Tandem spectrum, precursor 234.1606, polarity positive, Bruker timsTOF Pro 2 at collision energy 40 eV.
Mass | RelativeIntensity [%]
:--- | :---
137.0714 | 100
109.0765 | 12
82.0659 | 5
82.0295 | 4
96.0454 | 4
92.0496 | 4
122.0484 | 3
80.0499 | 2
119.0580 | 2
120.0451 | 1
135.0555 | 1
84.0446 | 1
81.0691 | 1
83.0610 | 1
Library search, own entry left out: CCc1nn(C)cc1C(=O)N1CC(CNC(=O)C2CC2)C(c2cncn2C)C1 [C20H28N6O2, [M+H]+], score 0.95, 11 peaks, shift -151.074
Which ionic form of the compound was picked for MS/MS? [M+H-CH3OH]+
Candidate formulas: C7H23N9S (-0.7 ppm), C14H23N3O2 (+1.9 ppm), C12H28NO3P (-4.3 ppm), C13H28ClNO2 (-5.0 ppm), C7H20FN9O (+7.7 ppm); 7 CHNOPSFCl formulas within 10 ppm
Formula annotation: C14H23N3O2
Molecular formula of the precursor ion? C13H20N3O+
2D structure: CCc1nn(C)cc1C(=O)N1CCC(C)(OC)CC1
